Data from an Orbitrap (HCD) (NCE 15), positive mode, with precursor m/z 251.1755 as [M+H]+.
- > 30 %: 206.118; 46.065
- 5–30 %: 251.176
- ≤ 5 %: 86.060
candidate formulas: C14H22N2O2 (+0.4 ppm), C7H22N8S (-2.4 ppm), C9H23ClN6 (+3.8 ppm), C11H23FN2O3 (-4.2 ppm)
formula: C14H22N2O2
fragments: 206.118 C12H16NO2+; 86.060 C4H8NO+; 46.065 C2H8N+
smiles: CCN(C)C(=O)Oc1cccc(C(C)N(C)C)c1
name: rivastigmine
